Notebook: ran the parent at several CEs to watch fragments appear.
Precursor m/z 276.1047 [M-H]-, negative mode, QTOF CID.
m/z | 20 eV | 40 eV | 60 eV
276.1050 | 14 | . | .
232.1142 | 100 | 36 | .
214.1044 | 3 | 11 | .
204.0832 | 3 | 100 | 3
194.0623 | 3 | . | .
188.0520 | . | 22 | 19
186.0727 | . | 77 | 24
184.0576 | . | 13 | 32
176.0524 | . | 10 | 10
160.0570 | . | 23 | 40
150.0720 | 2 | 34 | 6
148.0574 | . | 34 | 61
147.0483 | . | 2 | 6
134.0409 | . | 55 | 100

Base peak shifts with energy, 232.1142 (C14H15FNO-) first, then 134.0409 (C8H5FN-) at the top of the ramp.
Formula: C15H16FNO3
Smiles: O=C(O)C1Cc2cc(F)ccc2N(C(=O)C2CCC2)C1
